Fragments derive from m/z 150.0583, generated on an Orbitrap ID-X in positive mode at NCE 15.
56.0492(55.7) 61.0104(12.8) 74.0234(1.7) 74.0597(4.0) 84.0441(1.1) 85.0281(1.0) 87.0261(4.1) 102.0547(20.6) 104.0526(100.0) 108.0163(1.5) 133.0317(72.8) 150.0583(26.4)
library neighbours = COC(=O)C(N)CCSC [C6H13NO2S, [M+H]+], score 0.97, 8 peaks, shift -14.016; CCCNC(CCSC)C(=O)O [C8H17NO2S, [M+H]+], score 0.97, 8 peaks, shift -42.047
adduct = [M+H]+
formula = C5H11NO2S
precursor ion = C5H12NO2S+
np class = Amino acids and Peptides > Small peptides
name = methionine
smiles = CSCCC(N)C(=O)O
reported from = Caenorhabditis elegans, Homo sapiens, Escherichia coli, Saccharomyces cerevisiae and 18 more
